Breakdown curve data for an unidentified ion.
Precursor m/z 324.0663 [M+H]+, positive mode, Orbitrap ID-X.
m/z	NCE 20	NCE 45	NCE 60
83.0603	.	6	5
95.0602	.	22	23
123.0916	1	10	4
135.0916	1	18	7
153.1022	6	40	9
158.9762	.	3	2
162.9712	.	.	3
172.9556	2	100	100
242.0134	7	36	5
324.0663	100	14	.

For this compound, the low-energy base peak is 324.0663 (C15H16Cl2N3O+) and the high-energy base peak is 172.9556 (C7H3Cl2O+).
Question: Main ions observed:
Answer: 242.0134 C11H10Cl2NO+, 172.9556 C7H3Cl2O+, 135.0916 C8H11N2+, 95.0602 C5H7N2+
Question: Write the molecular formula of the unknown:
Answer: C15H15Cl2N3O
Question: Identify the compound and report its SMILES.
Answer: C(C1CN(C(=O)c2cc(Cl)cc(Cl)c2)C1)n1cc(C)cn1
